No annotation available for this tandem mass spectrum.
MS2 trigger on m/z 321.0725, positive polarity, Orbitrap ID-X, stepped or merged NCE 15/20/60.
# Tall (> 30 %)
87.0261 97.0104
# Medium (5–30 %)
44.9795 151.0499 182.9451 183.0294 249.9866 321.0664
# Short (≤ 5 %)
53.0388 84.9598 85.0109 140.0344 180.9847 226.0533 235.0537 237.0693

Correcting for [M+H]+, the parent compound comes out at 321.0725 - 1.0073 = 320.0652 Da.
The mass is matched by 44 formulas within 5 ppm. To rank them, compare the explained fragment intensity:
C12H17FN2O3S2 -3.9 ppm, 93%
C15H16N2O2S2 -0.3 ppm, 91%
C12H14F2N2O4S +3.1 ppm, 88%
Tie-break: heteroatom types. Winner C15H16N2O2S2 (-0.3 ppm, RDBE 9); runner-up C12H17FN2O3S2 needs more element kinds.
Annotated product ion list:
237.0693 C11H13N2O2S+, loss of C4H4S
235.0537 C11H11N2O2S+, loss of C4H6S
151.0499 C7H7N2O2+, loss of C8H10S2
97.0104 C5H5S+, loss of C10H12N2O2S
87.0261 C4H7S+, loss of C11H10N2O2S
85.0109 C4H5S+, loss of C11H12N2O2S
44.9795 CHS+, loss of C14H16N2O2S
Suggested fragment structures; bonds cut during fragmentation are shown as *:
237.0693 *CNC(=O)c1cccnc1OC1CCSC1
151.0499 *CNC(=O)c1cccnc1O*
97.0104 *Cc1cccs1
87.0261 *C1CCSC1
Hence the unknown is O=C(NCc1cccs1)c1cccnc1OC1CCSC1, corresponding to C15H16N2O2S2.
Some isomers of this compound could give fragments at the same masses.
